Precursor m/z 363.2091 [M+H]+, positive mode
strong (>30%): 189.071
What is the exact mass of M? 362.2006
From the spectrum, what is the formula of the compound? C20H27FN2O3
Key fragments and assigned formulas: 189.071 C12H10FO+
Any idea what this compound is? 1-({[5-(4-fluoro-2-methylphenyl)furan-2-yl]methyl}amino)-2-methyl-3-(morpholin-4-yl)propan-2-ol
Structure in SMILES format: Cc1cc(F)ccc1-c1ccc(CNCC(C)(O)CN2CCOCC2)o1
MS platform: Orbitrap ID-X
Energy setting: NCE 20
